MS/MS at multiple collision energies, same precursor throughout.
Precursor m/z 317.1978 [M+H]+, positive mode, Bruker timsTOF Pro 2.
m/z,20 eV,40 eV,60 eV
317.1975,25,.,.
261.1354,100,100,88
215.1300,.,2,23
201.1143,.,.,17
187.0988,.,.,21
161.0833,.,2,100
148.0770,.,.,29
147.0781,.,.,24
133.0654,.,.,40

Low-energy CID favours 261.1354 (C13H17N4O2+), whereas high-energy CID favours 161.0833 (C8H9N4+).
{"fragments": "261.1354 C13H17N4O2+; 215.1300 C12H15N4+; 201.1143 C11H13N4+; 187.0988 C10H11N4+; 161.0833 C8H9N4+; 148.0770 C9H10NO+", "formula": "C17H24N4O2", "smiles": "Cn1ncc2c(N3CCC(C(=O)OC(C)(C)C)CC3)ccnc21"}
